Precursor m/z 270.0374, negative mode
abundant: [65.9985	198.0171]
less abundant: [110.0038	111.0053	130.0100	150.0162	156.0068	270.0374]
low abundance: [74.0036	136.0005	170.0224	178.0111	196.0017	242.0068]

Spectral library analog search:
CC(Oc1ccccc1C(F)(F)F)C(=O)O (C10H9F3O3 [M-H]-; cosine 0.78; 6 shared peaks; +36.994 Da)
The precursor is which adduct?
[M-H]-
What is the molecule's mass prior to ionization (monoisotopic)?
271.0456
Formulas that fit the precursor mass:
C7H9ClF3N5O (-0.4 ppm), C8H7F2N7S (-1.8 ppm), C7H11F2N3O4S (+3.1 ppm), C12H8F3NO3 (-3.5 ppm); 19 CHNOPSFCl formulas within 5 ppm
Molecular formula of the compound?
C12H8F3NO3
Neutral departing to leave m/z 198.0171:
C3H4O2
Name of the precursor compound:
ethyl 6,7,8-trifluoro-4-hydroxyquinoline-3-carboxylate
Give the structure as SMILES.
CCOC(=O)c1c[nH]c2c(F)c(F)c(F)cc2c1=O
Instrument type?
Orbitrap ID-X, MSn scans merged into one pseudo-MS2
Which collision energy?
merged NCE 20/40/45/60
